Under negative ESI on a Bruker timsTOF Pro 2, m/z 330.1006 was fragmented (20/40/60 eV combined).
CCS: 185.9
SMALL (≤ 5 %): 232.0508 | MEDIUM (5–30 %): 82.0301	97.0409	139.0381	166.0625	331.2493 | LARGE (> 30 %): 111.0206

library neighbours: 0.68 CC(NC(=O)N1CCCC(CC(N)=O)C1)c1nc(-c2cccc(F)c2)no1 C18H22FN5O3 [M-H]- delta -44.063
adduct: [M-H]-
formula: C15H14FN5O3
precursor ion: C15H13FN5O3-
fragments: 166.0625 C7H8N3O2-; 97.0409 C4H5N2O-; 82.0301 C4H4NO-
name: 1-{1-[3-(4-fluorophenyl)-1,2,4-oxadiazol-5-yl]ethyl}-3-(5-methyl-1,2-oxazol-3-yl)urea
smiles: Cc1cc(NC(=O)NC(C)c2nc(-c3ccc(F)cc3)no2)no1
